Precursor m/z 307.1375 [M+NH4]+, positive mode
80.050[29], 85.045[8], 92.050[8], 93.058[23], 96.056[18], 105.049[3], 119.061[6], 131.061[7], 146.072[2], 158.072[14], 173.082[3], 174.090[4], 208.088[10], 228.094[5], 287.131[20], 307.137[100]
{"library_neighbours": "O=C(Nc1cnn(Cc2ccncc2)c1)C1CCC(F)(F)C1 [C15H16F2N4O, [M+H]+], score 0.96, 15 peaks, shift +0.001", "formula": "C12H14F3N3O2", "fragments": "208.088 C10H11FN3O+, 158.072 C9H8N3+, 80.050 C5H6N+", "smiles": "O=C(NCC(F)(F)F)c1cccnc1N1CCOCC1", "name": "2-(morpholin-4-yl)-N-(2,2,2-trifluoroethyl)pyridine-3-carboxamide", "instrument": "Bruker timsTOF Pro 2", "collision_energy": "20/40/60 eV combined", "ccs": "183.0"}
